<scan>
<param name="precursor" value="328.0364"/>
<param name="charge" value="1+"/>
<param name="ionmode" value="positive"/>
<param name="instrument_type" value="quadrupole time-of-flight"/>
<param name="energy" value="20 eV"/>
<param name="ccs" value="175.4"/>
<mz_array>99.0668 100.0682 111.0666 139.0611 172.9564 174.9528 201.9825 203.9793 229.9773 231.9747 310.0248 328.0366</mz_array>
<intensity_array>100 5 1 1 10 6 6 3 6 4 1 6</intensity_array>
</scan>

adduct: [M+H]+
formula: C12H11Cl2N5O2
smiles: Cc1nc(NC(=O)CNC(=O)c2ccc(Cl)cc2Cl)n[nH]1
